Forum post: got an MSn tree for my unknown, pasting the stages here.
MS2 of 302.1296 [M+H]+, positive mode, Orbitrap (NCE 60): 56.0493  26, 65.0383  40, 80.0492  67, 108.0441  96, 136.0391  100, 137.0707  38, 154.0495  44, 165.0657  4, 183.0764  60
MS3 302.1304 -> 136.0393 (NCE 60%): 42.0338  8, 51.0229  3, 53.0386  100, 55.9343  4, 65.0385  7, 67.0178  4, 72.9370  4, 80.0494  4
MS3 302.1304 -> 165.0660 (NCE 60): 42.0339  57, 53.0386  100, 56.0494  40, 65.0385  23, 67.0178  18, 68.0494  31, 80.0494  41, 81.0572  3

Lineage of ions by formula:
C16H17FN3O2+ -(C9H11FN2)-> C7H6NO2+
C16H17FN3O2+ -(C8H8FN)-> C8H9N2O2+
formula: C16H16FN3O2
smiles: Cc1nn(C)c(=O)c(C(=O)N2CCc3cccc(F)c32)c1C
